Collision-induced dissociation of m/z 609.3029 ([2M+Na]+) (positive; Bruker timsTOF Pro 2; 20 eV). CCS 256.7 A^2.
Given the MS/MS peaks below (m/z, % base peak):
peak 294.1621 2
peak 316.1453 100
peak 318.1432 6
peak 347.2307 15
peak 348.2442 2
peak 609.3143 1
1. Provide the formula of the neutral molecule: C15H23N3OS
2. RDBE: 6
